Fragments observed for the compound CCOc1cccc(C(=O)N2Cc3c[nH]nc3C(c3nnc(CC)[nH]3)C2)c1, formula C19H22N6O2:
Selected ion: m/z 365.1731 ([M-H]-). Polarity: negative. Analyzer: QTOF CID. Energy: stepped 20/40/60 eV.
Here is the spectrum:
```text
365.1724  96
200.0938  13
188.0941  100
135.0683  4
105.0454  11
```
CCS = 198.5
